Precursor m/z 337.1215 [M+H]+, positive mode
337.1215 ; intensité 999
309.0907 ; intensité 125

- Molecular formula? C16H20N2O4S
- What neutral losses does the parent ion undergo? C2H4 (ethylene) to 309.0907
- Which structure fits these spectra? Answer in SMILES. CCOC(=O)c1sc(=Nc2ccc(OC)cc2)n(CCO)c1C
- Identity: ethyl 3-(2-hydroxyethyl)-2-[(4-methoxyphenyl)imino]-4-methyl-2,3-dihydro-1,3-thiazole-5-carboxylate
- Instrument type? Orbitrap ID-X
- Which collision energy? NCE 20
